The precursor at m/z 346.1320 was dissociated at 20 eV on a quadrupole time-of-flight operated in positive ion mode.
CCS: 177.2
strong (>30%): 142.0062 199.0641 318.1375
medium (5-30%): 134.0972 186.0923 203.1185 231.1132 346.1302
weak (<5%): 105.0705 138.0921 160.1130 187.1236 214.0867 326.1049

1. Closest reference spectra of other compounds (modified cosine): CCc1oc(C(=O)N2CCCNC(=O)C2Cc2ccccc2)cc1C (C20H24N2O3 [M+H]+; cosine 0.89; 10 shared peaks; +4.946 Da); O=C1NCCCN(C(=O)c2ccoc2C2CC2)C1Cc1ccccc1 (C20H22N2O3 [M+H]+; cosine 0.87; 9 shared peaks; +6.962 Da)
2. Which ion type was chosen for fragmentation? [M+H]+
3. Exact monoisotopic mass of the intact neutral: 345.1244
4. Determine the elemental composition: C18H20ClN3O2
5. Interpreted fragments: 318.1375 C17H21ClN3O+, 199.0641 C9H12ClN2O+, 142.0062 C6H5ClNO+
6. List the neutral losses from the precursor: CO (carbon monoxide) to 318.1375
7. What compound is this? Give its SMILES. Cn1cc(Cl)cc1C(=O)N1CCCNC(=O)C1Cc1ccccc1
8. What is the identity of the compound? 3-benzyl-4-(4-chloro-1-methyl-1H-pyrrole-2-carbonyl)-1,4-diazepan-2-one
